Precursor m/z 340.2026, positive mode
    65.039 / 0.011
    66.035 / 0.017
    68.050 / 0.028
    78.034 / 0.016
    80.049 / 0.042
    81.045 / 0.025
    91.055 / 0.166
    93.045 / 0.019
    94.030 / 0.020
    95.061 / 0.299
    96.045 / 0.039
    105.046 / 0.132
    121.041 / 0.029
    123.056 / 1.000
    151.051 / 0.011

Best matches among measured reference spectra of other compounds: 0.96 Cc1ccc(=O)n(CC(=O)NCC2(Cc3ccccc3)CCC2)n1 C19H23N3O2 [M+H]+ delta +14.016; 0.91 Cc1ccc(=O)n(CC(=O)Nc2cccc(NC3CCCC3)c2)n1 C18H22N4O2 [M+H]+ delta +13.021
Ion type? [M+H]+
What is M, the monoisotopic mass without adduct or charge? 339.1947
Formula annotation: C20H25N3O2
Determine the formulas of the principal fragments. 123.056 C6H7N2O+; 105.046 C6H5N2+; 95.061 C5H7N2+; 91.055 C7H7+
List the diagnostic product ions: 91.055 = benzyl/tropylium
Does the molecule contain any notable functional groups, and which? amide; benzene ring
2D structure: Cc1ccc(=O)n(CC(=O)NCC2(Cc3ccccc3)CCCC2)n1
Which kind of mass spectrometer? Bruker timsTOF Pro 2
Collision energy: 60 eV
Collision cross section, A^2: 179.0
